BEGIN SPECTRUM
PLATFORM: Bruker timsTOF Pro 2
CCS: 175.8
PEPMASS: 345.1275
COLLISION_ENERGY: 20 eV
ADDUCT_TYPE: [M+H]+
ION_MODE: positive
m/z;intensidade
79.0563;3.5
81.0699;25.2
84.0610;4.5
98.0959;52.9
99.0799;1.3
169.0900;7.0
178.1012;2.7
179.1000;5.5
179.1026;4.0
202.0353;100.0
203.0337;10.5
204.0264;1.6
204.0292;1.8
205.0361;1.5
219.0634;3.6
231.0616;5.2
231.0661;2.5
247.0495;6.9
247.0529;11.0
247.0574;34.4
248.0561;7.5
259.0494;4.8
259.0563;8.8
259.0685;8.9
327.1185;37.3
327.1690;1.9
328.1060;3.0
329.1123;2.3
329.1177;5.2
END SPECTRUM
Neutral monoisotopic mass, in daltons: 344.1206. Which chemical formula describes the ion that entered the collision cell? C15H22FN2O4S+. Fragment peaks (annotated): 327.1185 C15H20FN2O3S+, 259.0563 C10H12FN2O3S+, 231.0616 C9H12FN2O2S+, 202.0353 C8H9FNO2S+, 98.0959 C6H12N+, 81.0699 C6H9+. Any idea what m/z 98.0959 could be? C6H12N+. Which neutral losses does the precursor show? H2O (water) to 327.1185. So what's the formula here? C15H21FN2O4S. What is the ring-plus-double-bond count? 6. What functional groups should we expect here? amide, alcohol, sulfonamide, benzene ring, aryl fluoride. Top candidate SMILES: CC(NS(=O)(=O)c1ccccc1F)C(=O)NCCC1(CO)CC1.
